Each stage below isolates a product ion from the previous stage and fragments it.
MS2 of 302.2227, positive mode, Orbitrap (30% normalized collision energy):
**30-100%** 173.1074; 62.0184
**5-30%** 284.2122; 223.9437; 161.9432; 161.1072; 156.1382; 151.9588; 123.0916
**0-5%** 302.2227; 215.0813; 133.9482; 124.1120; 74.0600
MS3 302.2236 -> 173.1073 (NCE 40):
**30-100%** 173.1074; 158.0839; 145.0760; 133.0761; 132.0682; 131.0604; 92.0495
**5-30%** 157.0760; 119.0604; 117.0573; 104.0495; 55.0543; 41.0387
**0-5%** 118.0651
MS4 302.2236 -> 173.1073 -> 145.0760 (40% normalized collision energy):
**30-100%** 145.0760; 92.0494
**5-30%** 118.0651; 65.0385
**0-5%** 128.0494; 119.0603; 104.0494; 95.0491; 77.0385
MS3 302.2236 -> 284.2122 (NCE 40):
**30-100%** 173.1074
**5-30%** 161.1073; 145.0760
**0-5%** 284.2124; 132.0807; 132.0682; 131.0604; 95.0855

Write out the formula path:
C18H28N3O+ -(C7H15NO)-> C11H13N2+ -(C2H4)-> C9H9N2+
C18H28N3O+ -(H2O)-> C18H26N3+
Adduct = [M+H]+
Formula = C18H27N3O
Smiles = c12ccccc1nc(CNCC1(O)CCCCC1)n2CCC
